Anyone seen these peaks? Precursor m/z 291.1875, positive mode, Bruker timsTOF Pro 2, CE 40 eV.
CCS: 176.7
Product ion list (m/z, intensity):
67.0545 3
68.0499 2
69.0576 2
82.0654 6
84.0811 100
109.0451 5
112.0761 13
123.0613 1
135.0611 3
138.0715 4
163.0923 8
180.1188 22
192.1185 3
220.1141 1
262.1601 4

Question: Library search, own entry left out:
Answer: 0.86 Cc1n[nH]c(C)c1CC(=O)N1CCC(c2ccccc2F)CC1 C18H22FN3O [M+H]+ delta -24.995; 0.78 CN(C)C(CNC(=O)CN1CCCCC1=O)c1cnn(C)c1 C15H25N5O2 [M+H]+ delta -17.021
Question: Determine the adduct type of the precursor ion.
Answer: [M+H]+
Question: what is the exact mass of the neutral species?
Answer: 290.1794
Question: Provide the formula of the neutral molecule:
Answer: C17H23FN2O
Question: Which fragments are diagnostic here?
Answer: 109.0451 = fluorobenzyl
Question: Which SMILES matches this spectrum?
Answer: CC1CC(c2ccc(F)cc2)CN1C(=O)C1(C)CCNC1
